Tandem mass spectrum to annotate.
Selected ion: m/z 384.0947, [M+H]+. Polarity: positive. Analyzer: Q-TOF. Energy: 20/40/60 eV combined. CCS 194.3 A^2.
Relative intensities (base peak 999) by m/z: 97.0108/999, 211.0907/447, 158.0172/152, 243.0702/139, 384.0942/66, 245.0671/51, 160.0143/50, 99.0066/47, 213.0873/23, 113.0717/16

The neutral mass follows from [M+H]+ as 384.0947 - 1.0073 = 383.0874 Da.
Accurate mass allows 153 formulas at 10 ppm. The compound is C17H19ClFN3O2S (+1.0 ppm, 9 rings plus double bonds).
Formulas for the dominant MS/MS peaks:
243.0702 C11H13ClFN2O+, loss of C6H7NOS
158.0172 C7H6ClFN+, loss of C10H14N2O2S
97.0108 C5H5S+, loss of C12H15ClFN3O2
Proposed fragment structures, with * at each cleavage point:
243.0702 *CN(CC)CC(=O)Nc1cc(Cl)ccc1F
97.0108 *Cc1cccs1
We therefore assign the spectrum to CCN(CC(=O)NCc1cccs1)CC(=O)Nc1cc(Cl)ccc1F, a compound of formula C17H19ClFN3O2S.
